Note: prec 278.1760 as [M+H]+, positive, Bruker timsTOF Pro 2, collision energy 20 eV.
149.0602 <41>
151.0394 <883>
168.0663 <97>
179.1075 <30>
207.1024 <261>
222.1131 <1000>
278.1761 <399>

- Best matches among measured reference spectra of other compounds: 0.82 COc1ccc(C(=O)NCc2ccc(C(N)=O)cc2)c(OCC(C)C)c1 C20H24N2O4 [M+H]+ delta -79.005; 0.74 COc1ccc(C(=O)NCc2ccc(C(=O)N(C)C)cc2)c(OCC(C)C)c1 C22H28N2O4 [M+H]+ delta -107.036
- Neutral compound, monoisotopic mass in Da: 277.1678
- Elemental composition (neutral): C16H23NO3
- Product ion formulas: 222.1131 C12H16NO3+; 207.1024 C12H15O3+; 179.1075 C11H15O2+; 168.0663 C8H10NO3+; 151.0394 C8H7O3+; 149.0602 C9H9O2+
- What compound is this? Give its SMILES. COc1ccc(C(=O)NCC2CC2)c(OCC(C)C)c1
